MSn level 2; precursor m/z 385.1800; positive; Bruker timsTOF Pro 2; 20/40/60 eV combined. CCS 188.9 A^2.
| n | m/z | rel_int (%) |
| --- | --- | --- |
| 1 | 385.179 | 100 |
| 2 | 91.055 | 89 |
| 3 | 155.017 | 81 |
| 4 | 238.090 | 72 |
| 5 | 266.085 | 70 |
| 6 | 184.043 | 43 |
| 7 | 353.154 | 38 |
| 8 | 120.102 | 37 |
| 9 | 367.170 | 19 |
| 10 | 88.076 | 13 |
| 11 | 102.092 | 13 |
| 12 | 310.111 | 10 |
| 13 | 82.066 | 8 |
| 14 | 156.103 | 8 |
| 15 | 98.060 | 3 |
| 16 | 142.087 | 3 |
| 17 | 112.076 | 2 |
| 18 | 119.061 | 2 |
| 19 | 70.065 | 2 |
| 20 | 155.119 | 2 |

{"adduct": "[M+H]+", "formula": "C18H28N2O5S", "smiles": "O=S(=O)(c1ccc(C)cc1)N1CCC(C(=O)N(CCO)CCOC)CC1", "name": "N-(2-hydroxyethyl)-N-(2-methoxyethyl)-1-(4-methylbenzenesulfonyl)piperidine-4-carboxamide"}
